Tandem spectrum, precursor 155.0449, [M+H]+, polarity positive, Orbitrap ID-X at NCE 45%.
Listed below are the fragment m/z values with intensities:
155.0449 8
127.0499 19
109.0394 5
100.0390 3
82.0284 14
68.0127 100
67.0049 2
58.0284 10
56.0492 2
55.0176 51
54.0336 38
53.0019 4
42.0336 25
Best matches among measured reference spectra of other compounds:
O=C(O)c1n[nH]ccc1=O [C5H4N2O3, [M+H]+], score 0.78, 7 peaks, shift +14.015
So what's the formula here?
C6H6N2O3
Any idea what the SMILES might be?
COc1cnnc(C(=O)O)c1
